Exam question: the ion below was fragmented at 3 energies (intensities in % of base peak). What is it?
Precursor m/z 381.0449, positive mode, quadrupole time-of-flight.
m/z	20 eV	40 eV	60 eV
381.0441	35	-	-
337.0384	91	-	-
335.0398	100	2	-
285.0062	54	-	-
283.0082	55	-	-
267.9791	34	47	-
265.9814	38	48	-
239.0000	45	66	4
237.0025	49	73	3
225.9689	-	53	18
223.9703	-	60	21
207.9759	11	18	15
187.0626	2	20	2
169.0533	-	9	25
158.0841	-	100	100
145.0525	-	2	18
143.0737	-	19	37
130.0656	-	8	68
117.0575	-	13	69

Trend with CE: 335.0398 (C15H16BrN2O2+) dominant early, 158.0841 (C10H10N2+) dominant late.
Which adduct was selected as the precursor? [M+H]+
Which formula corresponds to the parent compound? C16H17BrN2O4
Structural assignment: c1c(Br)ccc2[nH]cc(CC(NC(=O)C3CCOC3)C(=O)O)c12
